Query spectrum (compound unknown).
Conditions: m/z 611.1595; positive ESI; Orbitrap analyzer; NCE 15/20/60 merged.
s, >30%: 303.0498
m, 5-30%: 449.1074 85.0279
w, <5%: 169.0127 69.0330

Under [M+H]+, neutral M equals 611.1595 - 1.0073 = 610.1522 Da.
Mass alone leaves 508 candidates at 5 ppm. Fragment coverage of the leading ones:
C32H26N4O7S 0.0 ppm, 100%
C26H25F3N4O10 -0.1 ppm, 100%
C24H22N10O10 +0.3 ppm, 100%
C27H30O16 -1.9 ppm, 100%
Coverage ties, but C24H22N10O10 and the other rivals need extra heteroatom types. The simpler C27H30O16 is right (-1.9 ppm; RDBE 13).
Explaining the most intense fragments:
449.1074 C21H21O11+, loss of an anhydrohexose (C6H10O5)
303.0498 C15H11O7+, loss of C12H20O9
85.0279 C4H5O2+, loss of C23H26O14
Here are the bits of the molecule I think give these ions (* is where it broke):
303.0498 *Oc1cc(O)c2c(=O)c(O*)c(-c3ccc(O)cc3)oc2c1O
85.0279 *C(C)C(O)C(*)O
Verdict: Sinocrassoside C1, formula C27H30O16, SMILES CC1OC(Oc2cc(O)c3c(=O)c(OC4OC(CO)C(O)C(O)C4O)c(-c4ccc(O)cc4)oc3c2O)C(O)C(O)C1O.
What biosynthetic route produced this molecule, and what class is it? Shikimates and Phenylpropanoids; Flavonoids; Flavonols
